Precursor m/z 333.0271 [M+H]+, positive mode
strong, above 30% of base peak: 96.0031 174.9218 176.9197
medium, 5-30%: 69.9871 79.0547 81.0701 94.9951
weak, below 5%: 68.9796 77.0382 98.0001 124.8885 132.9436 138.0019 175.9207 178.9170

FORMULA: C12H17BrN2O2S
PRECURSOR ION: C12H18BrN2O2S+
FRAGMENTS: 174.9218 C5H4BrS+, 96.0031 C5H4S+, 81.0701 C6H9+
SMILES: N(Cc1ccc(Br)s1)C(=O)NC(C)(CO)C1CC1
INSTRUMENT: Bruker timsTOF Pro 2
COLLISION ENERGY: 60 eV
CCS: 164.3
